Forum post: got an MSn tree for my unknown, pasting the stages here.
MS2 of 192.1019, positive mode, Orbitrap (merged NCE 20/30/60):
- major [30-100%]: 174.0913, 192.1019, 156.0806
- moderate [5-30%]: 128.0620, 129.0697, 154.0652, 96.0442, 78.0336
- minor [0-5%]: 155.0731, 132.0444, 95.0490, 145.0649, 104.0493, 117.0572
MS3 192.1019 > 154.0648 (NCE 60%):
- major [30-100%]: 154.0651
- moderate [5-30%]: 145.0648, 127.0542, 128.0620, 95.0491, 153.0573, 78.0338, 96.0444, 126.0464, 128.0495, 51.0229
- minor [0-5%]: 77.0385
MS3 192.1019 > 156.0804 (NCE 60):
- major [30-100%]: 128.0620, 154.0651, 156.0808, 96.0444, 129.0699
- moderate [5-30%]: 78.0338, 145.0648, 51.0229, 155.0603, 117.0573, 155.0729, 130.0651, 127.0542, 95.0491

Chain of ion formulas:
C11H14NO2+ -(H6O2)-> C11H8N+
C11H14NO2+ -(H4O2)-> C11H10N+
1. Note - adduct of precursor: [M+H]+
2. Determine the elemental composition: C11H13NO2
3. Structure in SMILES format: O=C(O)c1ccccc1N1CCCC1
